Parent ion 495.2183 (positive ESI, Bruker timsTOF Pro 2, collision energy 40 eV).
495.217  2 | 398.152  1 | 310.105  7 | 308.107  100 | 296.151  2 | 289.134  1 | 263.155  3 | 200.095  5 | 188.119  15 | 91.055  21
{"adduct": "[M+H]+", "neutral_mass": "494.2100", "formula": "C25H30N6O3S", "fragments": "188.119 C11H14N3+, 91.055 C7H7+", "groups": "amide, sulfonamide, benzene ring, imidazole, pyrazole", "smiles": "CCn1c(CCC(=O)Nc2cc(C)nn2Cc2ccccc2)nc2cc(S(=O)(=O)N(C)C)ccc21", "name": "N-(1-benzyl-3-methyl-1H-pyrazol-5-yl)-3-[5-(dimethylsulfamoyl)-1-ethyl-1H-1,3-benzodiazol-2-yl]propanamide"}
